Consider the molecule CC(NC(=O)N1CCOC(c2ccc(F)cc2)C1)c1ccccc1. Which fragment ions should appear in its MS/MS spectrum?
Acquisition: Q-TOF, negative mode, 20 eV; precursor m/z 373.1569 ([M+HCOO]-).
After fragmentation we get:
| m/z | rel. int. |
|---|---|
| 137.041 | 14 |
| 150.070 | 3 |
| 180.083 | 100 |
| 326.163 | 6 |
| 327.151 | 57 |
CCS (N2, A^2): 189.7
